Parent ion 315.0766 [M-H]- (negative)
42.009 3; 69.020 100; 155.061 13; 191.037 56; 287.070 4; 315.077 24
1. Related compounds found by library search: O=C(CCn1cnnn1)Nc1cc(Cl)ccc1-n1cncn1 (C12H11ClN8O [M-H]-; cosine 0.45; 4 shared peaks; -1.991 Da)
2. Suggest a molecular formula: C14H13ClN6O
3. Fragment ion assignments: 191.037 C10H8ClN2-; 155.061 C10H7N2-; 69.020 CHN4-
4. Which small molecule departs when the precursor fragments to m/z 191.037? C4H4N4O
5. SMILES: O=C(CCn1cnnn1)Nc1cc(-n2cccc2)ccc1Cl
6. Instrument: Orbitrap ID-X
7. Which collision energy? stepped or merged NCE 20/30/60
